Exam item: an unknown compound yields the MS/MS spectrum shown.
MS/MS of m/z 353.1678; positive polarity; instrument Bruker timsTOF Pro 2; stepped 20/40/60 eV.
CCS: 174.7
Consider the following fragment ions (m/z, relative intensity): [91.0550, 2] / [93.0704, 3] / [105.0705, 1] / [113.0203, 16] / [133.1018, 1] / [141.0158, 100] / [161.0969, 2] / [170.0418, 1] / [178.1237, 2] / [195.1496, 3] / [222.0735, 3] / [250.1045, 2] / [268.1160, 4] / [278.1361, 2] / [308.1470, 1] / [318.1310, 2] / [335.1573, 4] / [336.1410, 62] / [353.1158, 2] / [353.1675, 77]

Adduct [M+H]+ -> M = 353.1678 - 1.0073 = 352.1605 Da
Formula: C18H22F2N2O3, +1.9 ppm, RDBE 8 (one of 57 candidates at 10 ppm).
Top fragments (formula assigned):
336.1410 C18H20F2NO3+, loss of ammonia (H3N)
335.1573 C18H21F2N2O2+, loss of water (H2O)
268.1160 C14H16F2NO2+, loss of C4H7NO
141.0158 C7H3F2O+, loss of C11H20N2O2
113.0203 C6H3F2+, loss of C12H20N2O3
Structural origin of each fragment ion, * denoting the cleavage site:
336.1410 *C(=O)C1CCOC1CC1CCN(C(=O)c2cccc(F)c2F)CC1
335.1573 *CCC(C(N)=O)C(*)CC1CCN(C(=O)c2cccc(F)c2F)CC1
268.1160 *OC(*)CC1CCN(C(=O)c2cccc(F)c2F)CC1
141.0158 *C(=O)c1cccc(F)c1F
All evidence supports C18H22F2N2O3 with the connectivity C1(CC2CCN(C(=O)c3cccc(F)c3F)CC2)OCCC1C(N)=O.
